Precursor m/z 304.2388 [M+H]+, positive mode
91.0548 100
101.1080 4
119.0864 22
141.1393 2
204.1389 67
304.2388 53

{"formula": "C18H29N3O", "fragments": "204.1389 C13H18NO+; 119.0864 C9H11+; 101.1080 C5H13N2+; 91.0548 C7H7+", "diagnostic_ions": "91.0548 = benzyl/tropylium", "rdbe": "6", "smiles": "CCC(C(=O)NCC(C)N1CCN(C)CC1)c1ccccc1", "name": "N-[2-(4-methylpiperazin-1-yl)propyl]-2-phenylbutanamide", "instrument": "Bruker timsTOF Pro 2", "collision_energy": "stepped 20/40/60 eV", "ccs": "176.0"}
